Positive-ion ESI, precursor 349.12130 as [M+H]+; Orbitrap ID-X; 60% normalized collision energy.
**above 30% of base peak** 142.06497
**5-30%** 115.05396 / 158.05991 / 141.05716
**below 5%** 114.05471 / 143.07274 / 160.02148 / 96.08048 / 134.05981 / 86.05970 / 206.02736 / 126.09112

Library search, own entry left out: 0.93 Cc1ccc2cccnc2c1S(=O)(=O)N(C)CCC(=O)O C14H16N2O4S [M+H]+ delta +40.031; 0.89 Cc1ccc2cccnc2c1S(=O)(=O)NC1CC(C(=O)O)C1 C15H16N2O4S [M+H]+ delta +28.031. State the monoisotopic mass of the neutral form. 348.1144. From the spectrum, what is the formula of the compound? C17H20N2O4S. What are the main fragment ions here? 142.06497 C10H8N+, 114.05471 C5H8NO2+. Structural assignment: CCC1C(C(=O)O)CCN1S(=O)(=O)c1c(C)ccc2cccnc12.
